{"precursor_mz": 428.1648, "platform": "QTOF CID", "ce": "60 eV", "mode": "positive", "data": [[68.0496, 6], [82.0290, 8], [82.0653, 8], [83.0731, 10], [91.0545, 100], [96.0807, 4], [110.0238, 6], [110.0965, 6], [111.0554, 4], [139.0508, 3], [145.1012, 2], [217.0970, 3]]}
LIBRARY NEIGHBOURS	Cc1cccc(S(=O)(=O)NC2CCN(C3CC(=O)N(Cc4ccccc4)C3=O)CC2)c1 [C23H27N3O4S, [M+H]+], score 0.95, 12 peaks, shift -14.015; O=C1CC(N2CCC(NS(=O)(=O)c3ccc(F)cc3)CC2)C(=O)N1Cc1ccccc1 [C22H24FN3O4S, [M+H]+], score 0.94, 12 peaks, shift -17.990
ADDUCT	[M+H]+
NEUTRAL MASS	427.1566
CANDIDATE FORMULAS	C14H29F3NO8P (-1.8 ppm), C15H29ClF3NO7 (-2.2 ppm), C22H25N3O4S (+2.2 ppm), C16H25ClF3N5O3 (-5.3 ppm); 170 CHNOPSFCl formulas within 10 ppm
FORMULA	C22H25N3O4S
FRAGMENTS	110.0965 C7H12N+, 91.0545 C7H7+, 83.0731 C5H9N+, 82.0653 C5H8N+, 82.0290 C4H4NO+
SMILES	c1cccc(S(=O)(=O)NC2CCN(C3CC(=O)N(Cc4ccccc4)C3=O)CC2)c1
